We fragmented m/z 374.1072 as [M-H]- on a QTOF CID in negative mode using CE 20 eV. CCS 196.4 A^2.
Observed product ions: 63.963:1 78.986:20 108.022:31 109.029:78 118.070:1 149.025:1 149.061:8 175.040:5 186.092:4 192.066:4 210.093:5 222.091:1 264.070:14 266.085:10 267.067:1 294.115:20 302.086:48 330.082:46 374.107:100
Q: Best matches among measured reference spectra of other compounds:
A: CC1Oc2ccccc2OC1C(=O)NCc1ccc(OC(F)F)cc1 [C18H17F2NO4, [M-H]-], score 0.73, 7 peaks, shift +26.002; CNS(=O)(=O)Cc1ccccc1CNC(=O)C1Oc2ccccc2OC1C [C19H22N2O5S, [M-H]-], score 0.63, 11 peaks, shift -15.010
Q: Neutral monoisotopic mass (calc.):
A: 375.1140
Q: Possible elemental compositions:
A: C10H20F6N3O3P (-0.5 ppm), C19H21NO5S (+1.2 ppm), C15H25Cl2F2NO3 (-9.3 ppm); 104 CHNOPSFCl formulas within 10 ppm
Q: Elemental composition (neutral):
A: C19H21NO5S
Q: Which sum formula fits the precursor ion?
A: C19H20NO5S-
Q: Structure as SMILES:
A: CC1Oc2ccccc2OC1C(=O)NCc1ccc(CS(C)(=O)=O)cc1
